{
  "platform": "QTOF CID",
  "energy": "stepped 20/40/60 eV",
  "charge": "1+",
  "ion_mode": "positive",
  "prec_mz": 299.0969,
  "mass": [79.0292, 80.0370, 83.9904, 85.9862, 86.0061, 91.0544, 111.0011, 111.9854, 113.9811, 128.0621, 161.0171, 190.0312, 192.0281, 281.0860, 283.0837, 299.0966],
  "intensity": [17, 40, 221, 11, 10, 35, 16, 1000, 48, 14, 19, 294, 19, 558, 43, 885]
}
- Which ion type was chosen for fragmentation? [M+H]+
- Neutral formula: C15H14N4OS
- Translate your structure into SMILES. O=C(Nc1cc(CCc2ccccc2)n[nH]1)c1cscn1
